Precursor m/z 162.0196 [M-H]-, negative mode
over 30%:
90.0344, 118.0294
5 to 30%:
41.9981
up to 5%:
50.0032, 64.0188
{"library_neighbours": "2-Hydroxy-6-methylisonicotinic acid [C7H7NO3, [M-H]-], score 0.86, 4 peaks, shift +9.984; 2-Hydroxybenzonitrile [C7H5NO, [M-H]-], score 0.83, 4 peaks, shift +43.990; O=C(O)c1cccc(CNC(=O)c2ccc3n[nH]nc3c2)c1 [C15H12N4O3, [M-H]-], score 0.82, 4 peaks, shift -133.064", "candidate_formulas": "C8H5NO3 (-0.4 ppm), C6H7F2NS (+0.9 ppm)", "formula": "C8H5NO3", "fragments": "118.0294 C7H4NO-; 90.0344 C6H4N-", "instrument": "Orbitrap ID-X", "collision_energy": "NCE 30"}
